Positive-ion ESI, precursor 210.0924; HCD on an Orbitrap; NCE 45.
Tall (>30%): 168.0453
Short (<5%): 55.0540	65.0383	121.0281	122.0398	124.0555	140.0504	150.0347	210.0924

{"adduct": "[M+H]+", "neutral_mass": "209.0852", "precursor_ion": "C11H13FNO2+", "fragments": "168.0453 C8H7FNO2+; 55.0540 C4H7+", "formula": "C11H12FNO2", "rdbe": "6", "groups": "carboxylic acid, aniline nitrogen, benzene ring, pyrrolidine, aryl fluoride", "smiles": "O=C(O)c1ccc(F)c(N2CCCC2)c1", "name": "4-fluoro-3-(pyrrolidin-1-yl)benzoic acid"}
